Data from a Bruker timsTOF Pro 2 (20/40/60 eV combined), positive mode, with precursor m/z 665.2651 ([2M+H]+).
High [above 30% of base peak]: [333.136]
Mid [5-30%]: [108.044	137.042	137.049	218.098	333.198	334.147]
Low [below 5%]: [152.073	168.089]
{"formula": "C16H17FN4O3", "precursor_ion": "C32H35F2N8O6+", "smiles": "Cc1ccc(C(=O)NC2CC(C(=O)O)CC2n2ccnn2)cc1F"}
